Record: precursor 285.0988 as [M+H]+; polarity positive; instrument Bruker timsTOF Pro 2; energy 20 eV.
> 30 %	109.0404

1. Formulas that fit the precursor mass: C11H21FO3S2 (-0.3 ppm), C14H12N4O3 (+2.1 ppm), C9H18FN2O5P (-7.8 ppm), C10H18ClFN2O4 (-8.4 ppm), C8H17ClN4O5 (+9.8 ppm); 32 CHNOPSFCl formulas within 10 ppm
2. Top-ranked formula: C14H12N4O3
3. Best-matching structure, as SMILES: COC(=O)c1cccc(-c2noc(-c3cc(C)[nH]n3)n2)c1
